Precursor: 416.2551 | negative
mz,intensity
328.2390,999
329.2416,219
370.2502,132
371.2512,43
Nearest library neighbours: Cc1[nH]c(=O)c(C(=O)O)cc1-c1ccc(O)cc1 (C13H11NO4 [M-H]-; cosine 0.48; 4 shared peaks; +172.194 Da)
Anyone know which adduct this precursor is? [M+HCOO]-
Molecular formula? C22H33N3O2
Anyone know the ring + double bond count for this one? 8
Give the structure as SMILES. CC(=O)NC1(C(=O)NCC2CCCN(Cc3ccccc3)C2)CCCCC1
Instrument: Bruker timsTOF Pro 2
Collision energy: 40 eV
Collision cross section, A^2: 205.2
